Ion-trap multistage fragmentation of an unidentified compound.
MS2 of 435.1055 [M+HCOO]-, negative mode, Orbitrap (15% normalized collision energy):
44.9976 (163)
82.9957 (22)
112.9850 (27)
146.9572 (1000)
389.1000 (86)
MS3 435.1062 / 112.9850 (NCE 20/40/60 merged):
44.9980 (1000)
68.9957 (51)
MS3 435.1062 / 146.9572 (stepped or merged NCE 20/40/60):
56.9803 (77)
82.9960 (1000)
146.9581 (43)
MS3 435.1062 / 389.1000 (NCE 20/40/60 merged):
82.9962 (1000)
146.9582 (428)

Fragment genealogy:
C20H23N2O5S2-, minus C16H20N2O3 gives C4H3O2S2-
C20H23N2O5S2-, minus CH2O2 gives C19H21N2O3S2-
FORMULA: C19H22N2O3S2
SMILES: O=C(Nc1ccc2c(c1)CCCN2S(=O)(=O)c1cccs1)C1CCCC1
